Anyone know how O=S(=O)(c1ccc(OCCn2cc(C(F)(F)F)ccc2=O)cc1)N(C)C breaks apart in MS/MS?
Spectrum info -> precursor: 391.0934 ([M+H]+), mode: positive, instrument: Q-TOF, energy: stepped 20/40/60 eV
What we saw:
- tall [>30%]: 190.048 [C8H7F3NO+]
- medium [5-30%]: 146.022 [C6H3F3N+],371.087 [C16H17F2N2O4S+]
- short [<5%]: 162.053 [C7H7F3N+],164.032 [C6H5F3NO+],172.037 [C8H5F3N+],391.093 [C16H18F3N2O4S+]
Ion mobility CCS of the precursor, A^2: 176.1
